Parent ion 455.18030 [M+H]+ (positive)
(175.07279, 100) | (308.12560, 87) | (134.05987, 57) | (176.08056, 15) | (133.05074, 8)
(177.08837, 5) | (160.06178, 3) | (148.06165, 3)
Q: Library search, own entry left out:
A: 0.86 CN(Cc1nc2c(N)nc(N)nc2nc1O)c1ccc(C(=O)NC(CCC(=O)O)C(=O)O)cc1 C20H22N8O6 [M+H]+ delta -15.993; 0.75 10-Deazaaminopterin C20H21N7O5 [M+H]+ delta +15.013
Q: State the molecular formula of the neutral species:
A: C20H22N8O5
Q: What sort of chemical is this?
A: Amino acids, peptides, and analogues
Q: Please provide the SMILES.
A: CN(Cc1cnc2nc(N)nc(N)c2n1)c1ccc(C(=O)NC(CCC(=O)O)C(=O)O)cc1
Q: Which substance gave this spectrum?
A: methotrexate
Q: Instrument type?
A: Orbitrap ID-X
Q: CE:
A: merged NCE 20/30/60
